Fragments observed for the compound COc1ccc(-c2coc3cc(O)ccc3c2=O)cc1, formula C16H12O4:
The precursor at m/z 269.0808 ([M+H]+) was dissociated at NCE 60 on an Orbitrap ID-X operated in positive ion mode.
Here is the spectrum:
90.046:96[C7H6+] 107.049:160[C7H7O+] 108.020:116 118.041:623[C8H6O+] 133.065:117 137.023:250 152.062:129 154.026:156 156.057:208 169.065:176 170.073:230 181.065:345 182.073:141 197.060:999 198.068:254 213.091:304 225.055:386[C14H9O3+] 226.063:515[C14H10O3+] 237.055:390[C15H9O3+] 253.050:493[C15H9O4+]
